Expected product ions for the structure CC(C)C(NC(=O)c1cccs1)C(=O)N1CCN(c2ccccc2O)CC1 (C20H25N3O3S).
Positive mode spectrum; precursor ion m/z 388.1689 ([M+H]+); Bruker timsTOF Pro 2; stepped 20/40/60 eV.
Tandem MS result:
{179.1192 ... 999 = C10H15N2O+; 110.9905 ... 625 = C5H3OS+; 182.0643 ... 286 = C9H12NOS+; 136.0765 ... 179 = C8H10NO+; 210.0593 ... 117 = C10H12NO2S+; 388.1702 ... 53 = C20H26N3O3S+}
Ion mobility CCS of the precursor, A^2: 188.8
